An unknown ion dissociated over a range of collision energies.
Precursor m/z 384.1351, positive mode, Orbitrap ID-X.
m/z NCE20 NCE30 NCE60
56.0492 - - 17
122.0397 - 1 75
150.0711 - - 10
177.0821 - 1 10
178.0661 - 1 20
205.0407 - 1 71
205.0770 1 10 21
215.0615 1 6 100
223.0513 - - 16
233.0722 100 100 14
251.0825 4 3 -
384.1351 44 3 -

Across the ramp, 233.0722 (C12H10FN2O2+) is the base peak at the low end and 215.0615 (C12H8FN2O+) at the high end.
What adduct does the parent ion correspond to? [M+H]+. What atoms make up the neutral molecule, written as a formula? C20H18FN3O4. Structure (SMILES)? CCOc1cn(-c2ccc(F)cc2)nc1C(=O)Nc1ccc2c(c1)OCCO2.
